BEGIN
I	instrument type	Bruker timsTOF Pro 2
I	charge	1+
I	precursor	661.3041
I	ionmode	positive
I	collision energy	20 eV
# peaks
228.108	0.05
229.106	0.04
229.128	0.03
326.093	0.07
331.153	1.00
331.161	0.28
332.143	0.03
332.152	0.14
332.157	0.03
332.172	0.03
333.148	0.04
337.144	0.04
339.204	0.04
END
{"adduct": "[2M+H]+", "neutral_mass": "330.1481", "formula": "C20H18N4O", "fragments": "331.153 C20H19N4O+", "smiles": "CN1CCN(C(=O)c2cnc(-c3ccccc3)nc2)c2ccccc21"}
